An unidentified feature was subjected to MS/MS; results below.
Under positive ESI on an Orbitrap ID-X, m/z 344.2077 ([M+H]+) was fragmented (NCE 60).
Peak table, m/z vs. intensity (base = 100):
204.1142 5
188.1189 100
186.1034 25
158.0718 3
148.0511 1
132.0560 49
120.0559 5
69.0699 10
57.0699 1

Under [M+H]+, neutral M equals 344.2077 - 1.0073 = 343.2004 Da.
Tolerance 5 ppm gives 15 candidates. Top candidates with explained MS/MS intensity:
C18H25N5O2 -1.2 ppm, 100%
C9H27FN9O2P -1.5 ppm, 60%
C15H26FN5O3 -4.5 ppm, 73%
Best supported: C18H25N5O2, mass error -1.2 ppm, RDBE 9.
The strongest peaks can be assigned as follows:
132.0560 C7H6N3+, loss of C11H20N2O2
120.0559 C6H6N3+, loss of C12H20N2O2
69.0699 C5H9+, loss of C13H17N5O2
These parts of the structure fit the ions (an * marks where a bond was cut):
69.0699 *CCCCC*
The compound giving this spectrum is N-BUTYL-N-METHYL-3-[2-(PIPERIDIN-1-YL)PYRIDIN-4-YL]-1,2,4-OXADIAZOLE-5-CARBOXAMIDE, C18H25N5O2, SMILES CCCCN(C)C(=O)c1nc(-c2ccnc(N3CCCCC3)c2)no1.
